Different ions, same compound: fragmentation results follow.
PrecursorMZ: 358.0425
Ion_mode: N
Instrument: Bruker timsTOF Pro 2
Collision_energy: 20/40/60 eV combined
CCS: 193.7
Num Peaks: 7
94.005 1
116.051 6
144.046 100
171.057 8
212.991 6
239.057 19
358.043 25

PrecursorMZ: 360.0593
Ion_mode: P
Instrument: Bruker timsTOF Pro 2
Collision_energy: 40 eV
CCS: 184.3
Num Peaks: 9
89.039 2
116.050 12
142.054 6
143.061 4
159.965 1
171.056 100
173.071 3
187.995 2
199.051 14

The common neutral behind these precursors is 359.0498 from 358.0425 as [M-H]-; 359.0520 from 360.0593 as [M+H]+.
{"formula": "C15H13N5O2S2", "fragments": "from the [M-H]- precursor, 171.057 C10H7N2O-", "smiles": "CCSc1nnc(NC(=O)c2nn(-c3ccccc3)ccc2=O)s1", "name": "N-[5-(ethylsulfanyl)-1,3,4-thiadiazol-2-yl]-4-oxo-1-phenyl-1,4-dihydropyridazine-3-carboxamide"}
